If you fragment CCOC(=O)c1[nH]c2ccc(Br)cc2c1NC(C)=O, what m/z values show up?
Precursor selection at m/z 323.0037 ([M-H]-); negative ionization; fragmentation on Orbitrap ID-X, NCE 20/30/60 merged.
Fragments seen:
78.918:100[Br-] 153.045:8[C10H5N2-] 208.971:25[C8H6BrN2-] 218.955:17[C9H4BrN2-] 232.971:15[C10H6BrN2-] 250.982:17[C10H8BrN2O-] 276.961:78[C11H6BrN2O2-] 294.972:5[C11H8BrN2O3-] 323.004:96[C13H12BrN2O3-]
